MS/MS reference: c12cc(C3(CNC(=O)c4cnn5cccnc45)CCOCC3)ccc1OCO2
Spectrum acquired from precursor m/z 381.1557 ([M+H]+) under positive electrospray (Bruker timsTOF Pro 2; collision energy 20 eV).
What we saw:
BIG PEAKS: m/z 146.0354 [C7H4N3O+] / 381.1566 [C20H21N4O4+]
MID-SIZE PEAKS: m/z 163.0619 [C7H7N4O+] / 201.0917 [C13H13O2+] / 259.1200 [C13H15N4O2+]
SMALL PEAKS: m/z 173.0601 [C11H9O2+] / 219.1019 [C13H15O3+]
CCS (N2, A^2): 189.8
